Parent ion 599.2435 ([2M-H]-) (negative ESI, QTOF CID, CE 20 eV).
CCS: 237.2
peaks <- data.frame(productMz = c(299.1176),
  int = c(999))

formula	C12H20N4O3S
precursor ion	C24H39N8O6S2-
